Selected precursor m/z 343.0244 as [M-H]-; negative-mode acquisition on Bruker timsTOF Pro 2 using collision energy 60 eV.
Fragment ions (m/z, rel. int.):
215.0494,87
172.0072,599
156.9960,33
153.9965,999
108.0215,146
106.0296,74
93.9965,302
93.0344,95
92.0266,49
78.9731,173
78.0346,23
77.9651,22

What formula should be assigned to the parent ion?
C10H13F2N2O5S2-
Precursor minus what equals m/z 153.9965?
C4H9F2NO3S
Molecular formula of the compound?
C10H14F2N2O5S2
Propose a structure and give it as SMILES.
c1ccc(S(=O)(=O)NCCNS(C)(=O)=O)c(OC(F)F)c1
